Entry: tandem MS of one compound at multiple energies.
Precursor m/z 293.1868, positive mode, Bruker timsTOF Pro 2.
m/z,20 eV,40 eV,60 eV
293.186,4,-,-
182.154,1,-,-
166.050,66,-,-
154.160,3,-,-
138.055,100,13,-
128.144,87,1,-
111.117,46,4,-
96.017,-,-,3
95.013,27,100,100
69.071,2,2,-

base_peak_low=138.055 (C7H8NO2+); base_peak_high=95.013 (C5H3O2+)
Which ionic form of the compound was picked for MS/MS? [M+H]+
Best-fit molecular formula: C16H24N2O3
Any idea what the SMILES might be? CC(NC(=O)c1ccoc1)C(=O)NC1CCCCCCC1
